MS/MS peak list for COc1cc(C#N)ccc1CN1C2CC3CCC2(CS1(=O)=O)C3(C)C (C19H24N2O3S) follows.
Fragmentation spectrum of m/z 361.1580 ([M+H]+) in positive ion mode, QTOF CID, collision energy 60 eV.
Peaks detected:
mz, Rel. Int., Annotation
89.0388, 43, C7H5+
91.0547, 2, C7H7+
116.0500, 100, C8H6N+
118.0642, 2, C8H8N+
146.0601, 6, C9H8NO+
Collision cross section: 181.6
